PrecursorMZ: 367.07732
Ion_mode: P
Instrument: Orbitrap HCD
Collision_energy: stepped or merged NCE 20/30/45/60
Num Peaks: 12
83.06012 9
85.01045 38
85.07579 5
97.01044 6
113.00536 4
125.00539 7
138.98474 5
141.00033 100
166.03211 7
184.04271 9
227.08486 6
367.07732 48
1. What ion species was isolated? [M+H]+
2. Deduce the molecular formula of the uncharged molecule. C16H18N2O4S2
3. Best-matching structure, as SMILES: O=C(O)c1sccc1CN1CCN(S(=O)(=O)c2ccccc2)CC1
